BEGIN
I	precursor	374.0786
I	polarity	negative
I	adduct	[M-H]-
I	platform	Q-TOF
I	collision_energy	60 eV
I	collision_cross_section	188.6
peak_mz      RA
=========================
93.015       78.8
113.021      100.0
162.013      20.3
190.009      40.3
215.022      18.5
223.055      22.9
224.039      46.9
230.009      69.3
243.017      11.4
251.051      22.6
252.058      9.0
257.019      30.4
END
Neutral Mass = 375.0853
Precursor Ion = C18H14F2N3O2S-
Fragments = 162.013 C7H4N3S-, 113.021 C6H3F2-, 93.015 C6H2F-
Formula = C18H15F2N3O2S
Rdbe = 12
Groups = amide, benzene ring, thiazole, aryl fluoride
Smiles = c1(F)cccc(F)c1C(=O)Nc1ccc2nc(NC(=O)CCC)sc2c1
Name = N-(2-butanamido-1,3-benzothiazol-6-yl)-2,6-difluorobenzamide
